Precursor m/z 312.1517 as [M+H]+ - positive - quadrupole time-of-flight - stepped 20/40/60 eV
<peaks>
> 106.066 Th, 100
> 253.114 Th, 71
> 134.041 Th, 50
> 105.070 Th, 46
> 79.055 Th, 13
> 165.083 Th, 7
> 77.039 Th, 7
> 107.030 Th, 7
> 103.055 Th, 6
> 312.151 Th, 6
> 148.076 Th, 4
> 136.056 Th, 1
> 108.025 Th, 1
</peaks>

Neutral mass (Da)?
311.1434
Which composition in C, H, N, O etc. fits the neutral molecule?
C18H18FN3O
Annotate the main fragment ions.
253.114 C16H14FN2+, 165.083 C9H10FN2+, 134.041 C8H5FN+, 107.030 C7H4F+, 105.070 C8H9+
Calculate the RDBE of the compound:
11
Which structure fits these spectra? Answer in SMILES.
CN(Cc1ccc(F)c(C#N)c1)C(CC(N)=O)c1ccccc1
Which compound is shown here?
3-{[(3-cyano-4-fluorophenyl)methyl](methyl)amino}-3-phenylpropanamide
